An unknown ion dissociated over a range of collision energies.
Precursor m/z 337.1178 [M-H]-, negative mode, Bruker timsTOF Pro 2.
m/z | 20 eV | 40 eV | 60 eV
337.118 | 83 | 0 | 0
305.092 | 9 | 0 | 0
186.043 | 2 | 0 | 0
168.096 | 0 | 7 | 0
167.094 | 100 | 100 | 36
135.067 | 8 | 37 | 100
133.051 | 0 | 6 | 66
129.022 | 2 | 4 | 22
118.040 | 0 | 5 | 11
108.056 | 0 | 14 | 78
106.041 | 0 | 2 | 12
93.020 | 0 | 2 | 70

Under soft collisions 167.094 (C7H11N4O-) leads; under hard collisions 135.067 (C6H7N4-) leads.
FRAGMENTS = 167.094 C7H11N4O-, 135.067 C6H7N4-, 133.051 C6H5N4-, 129.022 C5H6ClN2-, 118.040 C6H4N3-, 108.056 C5H6N3-, 106.041 C5H4N3-, 93.020 C3HN4-
FORMULA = C14H19ClN6O2
SMILES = COC1CC(c2ncn[nH]2)N(C(=O)Cn2nc(C)c(Cl)c2C)C1
